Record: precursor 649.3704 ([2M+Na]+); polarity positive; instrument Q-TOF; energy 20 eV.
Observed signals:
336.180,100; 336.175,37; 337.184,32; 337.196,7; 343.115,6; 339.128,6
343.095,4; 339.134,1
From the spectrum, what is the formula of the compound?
C17H23N5O
Interpreted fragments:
336.180 C17H23N5NaO+
Rings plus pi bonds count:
9
